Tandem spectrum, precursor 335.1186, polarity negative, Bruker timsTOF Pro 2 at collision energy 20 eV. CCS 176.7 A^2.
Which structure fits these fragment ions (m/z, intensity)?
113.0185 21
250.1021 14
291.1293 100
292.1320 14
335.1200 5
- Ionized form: [M-H]-
- How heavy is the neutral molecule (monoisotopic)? 336.1256
- Assigned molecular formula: C15H20N4O3S
- Proposed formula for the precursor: C15H19N4O3S-
- Major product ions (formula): 291.1293 C14H19N4OS-; 113.0185 C4H5N2S-
- Determine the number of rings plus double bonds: 8
- Which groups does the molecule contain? carboxylic acid; amide; pyrazole; thiazole
- Identify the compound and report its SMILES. Cc1nn(C)c(C)c1CC(C)C(=O)NCc1nc(C(=O)O)cs1
